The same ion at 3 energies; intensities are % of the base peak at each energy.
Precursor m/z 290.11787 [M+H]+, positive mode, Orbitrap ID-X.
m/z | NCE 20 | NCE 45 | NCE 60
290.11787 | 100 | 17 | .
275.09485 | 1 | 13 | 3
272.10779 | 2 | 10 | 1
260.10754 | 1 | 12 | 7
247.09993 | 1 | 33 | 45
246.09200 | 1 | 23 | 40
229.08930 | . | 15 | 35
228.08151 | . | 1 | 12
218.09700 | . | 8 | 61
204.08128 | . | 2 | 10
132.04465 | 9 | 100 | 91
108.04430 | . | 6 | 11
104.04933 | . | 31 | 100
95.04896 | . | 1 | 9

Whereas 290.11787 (C19H16NO2+) is the most intense fragment under gentle conditions, 104.04933 (C7H6N+) prevails under harsh ones.
- State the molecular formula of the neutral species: C19H15NO2
- Annotation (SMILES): COc1ccc2cc(C(=O)C=Cc3cccnc3)ccc2c1
